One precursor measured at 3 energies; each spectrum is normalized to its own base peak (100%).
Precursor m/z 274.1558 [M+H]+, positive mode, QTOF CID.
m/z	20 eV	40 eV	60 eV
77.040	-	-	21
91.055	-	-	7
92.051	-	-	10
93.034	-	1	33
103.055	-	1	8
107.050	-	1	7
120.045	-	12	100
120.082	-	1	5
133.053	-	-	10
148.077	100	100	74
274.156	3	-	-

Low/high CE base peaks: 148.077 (C9H10NO+) / 120.045 (C7H6NO+).
Q: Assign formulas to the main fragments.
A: 148.077 C9H10NO+; 120.045 C7H6NO+; 93.034 C6H5O+; 92.051 C6H6N+; 77.040 C6H5+
Q: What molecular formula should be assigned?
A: C15H19N3O2
Q: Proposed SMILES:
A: CC(C)(C)c1nnc(CN2CCOc3ccccc32)o1
